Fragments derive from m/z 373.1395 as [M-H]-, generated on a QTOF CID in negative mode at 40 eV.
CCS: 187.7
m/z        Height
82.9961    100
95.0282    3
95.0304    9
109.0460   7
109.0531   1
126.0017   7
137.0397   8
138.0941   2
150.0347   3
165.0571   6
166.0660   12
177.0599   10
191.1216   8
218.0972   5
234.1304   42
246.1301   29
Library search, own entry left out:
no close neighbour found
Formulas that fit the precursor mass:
C20H23FN2O2S (+0.9 ppm), C10H24F2N8OS2 (-4.0 ppm), C13H28Cl2N4O4 (-5.3 ppm), C12H22ClF3N6O2 (+6.1 ppm); 106 CHNOPSFCl formulas within 10 ppm
Deduce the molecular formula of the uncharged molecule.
C20H23FN2O2S
Any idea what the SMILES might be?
O=C(CCNC(=O)c1cccs1)NC(c1ccc(F)cc1)C1CCCC1
